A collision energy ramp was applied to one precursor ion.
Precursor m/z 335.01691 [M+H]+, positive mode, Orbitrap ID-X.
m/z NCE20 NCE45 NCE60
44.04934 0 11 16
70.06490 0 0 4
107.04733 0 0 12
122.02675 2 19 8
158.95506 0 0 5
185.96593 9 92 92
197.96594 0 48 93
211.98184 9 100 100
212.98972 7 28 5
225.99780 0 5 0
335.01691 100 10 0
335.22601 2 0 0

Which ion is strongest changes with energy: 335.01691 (C10H16BrN4O2S+) at the low end, 211.98184 (C7H7BrN3+) at the high end.
{"fragments": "211.98184 C7H7BrN3+, 197.96594 C6H5BrN3+, 185.96593 C5H5BrN3+, 122.02675 C3H8NO2S+, 107.04733 C5H5N3+, 44.04934 C2H6N+", "formula": "C10H15BrN4O2S", "smiles": "CN(CC1CN(c2ncc(Br)cn2)C1)S(C)(=O)=O", "name": "N-{[1-(5-bromopyrimidin-2-yl)azetidin-3-yl]methyl}-N-methylmethanesulfonamide"}
